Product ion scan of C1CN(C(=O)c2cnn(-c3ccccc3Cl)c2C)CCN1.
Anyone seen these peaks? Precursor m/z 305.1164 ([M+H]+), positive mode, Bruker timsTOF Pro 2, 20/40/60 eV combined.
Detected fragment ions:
219.0329;100
155.0609;6
152.0269;5
305.1174;5
156.0683;4
150.0112;4
184.0639;4
110.9999;3
Collision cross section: 170.1
